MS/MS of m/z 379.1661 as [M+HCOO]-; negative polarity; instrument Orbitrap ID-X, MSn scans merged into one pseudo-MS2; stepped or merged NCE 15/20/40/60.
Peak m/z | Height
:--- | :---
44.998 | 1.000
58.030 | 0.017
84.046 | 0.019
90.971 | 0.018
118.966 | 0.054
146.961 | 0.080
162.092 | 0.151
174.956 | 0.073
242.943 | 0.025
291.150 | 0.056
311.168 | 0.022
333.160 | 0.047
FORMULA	C21H22N2O2
SMILES	CC(=O)N1C=Cc2ccccc2C1CC(=O)NC(C)c1ccccc1
